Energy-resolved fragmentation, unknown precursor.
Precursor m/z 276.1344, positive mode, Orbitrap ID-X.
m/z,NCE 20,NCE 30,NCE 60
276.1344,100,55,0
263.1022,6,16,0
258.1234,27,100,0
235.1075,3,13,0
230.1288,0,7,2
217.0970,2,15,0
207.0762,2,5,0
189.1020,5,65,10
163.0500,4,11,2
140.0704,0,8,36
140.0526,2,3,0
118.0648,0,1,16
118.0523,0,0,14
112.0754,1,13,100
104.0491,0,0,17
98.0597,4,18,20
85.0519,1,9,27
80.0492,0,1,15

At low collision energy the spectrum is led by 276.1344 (C14H18N3O3+); at high energy, 112.0754 (C6H10NO+) takes over.
{"adduct": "[M+H]+", "formula": "C14H17N3O3", "smiles": "O=C(c1ccc(C(=O)NC)nc1)N1CCOCC12CC2", "name": "N-methyl-5-{7-oxa-4-azaspiro[2.5]octane-4-carbonyl}pyridine-2-carboxamide"}
